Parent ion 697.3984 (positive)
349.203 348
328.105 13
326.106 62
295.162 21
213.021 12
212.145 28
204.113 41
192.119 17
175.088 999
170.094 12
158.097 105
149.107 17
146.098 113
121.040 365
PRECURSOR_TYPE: [2M+H]+. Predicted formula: C21H24N4O. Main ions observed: 349.203 C21H25N4O+, 175.088 C10H11N2O+, 158.097 C11H12N+, 146.098 C10H12N+, 121.040 C6H5N2O+. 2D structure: Cc1cccc2c(CCNC(=O)c3ccc(NCC4CC4)nc3)c[nH]c12. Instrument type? Bruker timsTOF Pro 2. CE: 60 eV. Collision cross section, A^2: 262.7.
